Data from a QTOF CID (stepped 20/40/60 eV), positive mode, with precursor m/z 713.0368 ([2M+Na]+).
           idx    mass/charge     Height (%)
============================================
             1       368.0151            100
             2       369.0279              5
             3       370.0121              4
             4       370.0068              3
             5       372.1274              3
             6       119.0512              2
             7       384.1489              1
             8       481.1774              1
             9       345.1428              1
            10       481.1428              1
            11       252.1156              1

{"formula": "C15H11N3O3S2", "groups": "amide; benzene ring; thiazole", "smiles": "n1cc(C)sc1NC(=O)c1csc(-c2ccc3c(c2)OCO3)n1"}
